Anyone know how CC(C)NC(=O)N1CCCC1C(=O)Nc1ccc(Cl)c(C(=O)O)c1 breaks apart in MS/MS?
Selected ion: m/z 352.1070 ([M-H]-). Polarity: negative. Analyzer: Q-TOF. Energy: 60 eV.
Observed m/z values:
S (over 30%)	90.035	137.073	187.088
M (5 to 30%)	126.011
W (up to 5%)	147.056	195.034
